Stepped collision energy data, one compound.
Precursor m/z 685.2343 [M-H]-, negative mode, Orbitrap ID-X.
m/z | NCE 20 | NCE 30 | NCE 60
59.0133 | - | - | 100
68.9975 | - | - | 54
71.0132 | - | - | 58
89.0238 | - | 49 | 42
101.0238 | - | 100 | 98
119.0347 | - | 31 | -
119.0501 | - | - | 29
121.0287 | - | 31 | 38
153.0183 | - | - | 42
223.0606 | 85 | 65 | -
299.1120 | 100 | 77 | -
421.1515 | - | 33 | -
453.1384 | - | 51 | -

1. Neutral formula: C31H42O17
2. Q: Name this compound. Nuezhenide
3. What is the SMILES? C1(OC2OC(CO)C(O)C(O)C2O)OC=C(C(=O)OC)C(CC(=O)OCC2OC(OCCc3ccc(O)cc3)C(O)C(O)C2O)C1=CC
